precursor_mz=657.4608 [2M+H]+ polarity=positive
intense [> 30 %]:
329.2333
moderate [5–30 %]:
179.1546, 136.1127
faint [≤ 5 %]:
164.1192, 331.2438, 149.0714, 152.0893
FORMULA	C19H28N4O
FRAGMENTS	329.2333 C19H29N4O+, 179.1546 C11H19N2+, 136.1127 C9H14N+
SMILES	CN1CC23CCCCC2(C1)CN(C(=O)c1cc(C2(C)CC2)n[nH]1)C3
NAME	8-methyl-11-[3-(1-methylcyclopropyl)-1H-pyrazole-5-carbonyl]-8,11-diazatricyclo[4.3.3.0,1,6]dodecane
INSTRUMENT	Bruker timsTOF Pro 2
COLLISION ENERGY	60 eV
CCS	257.2
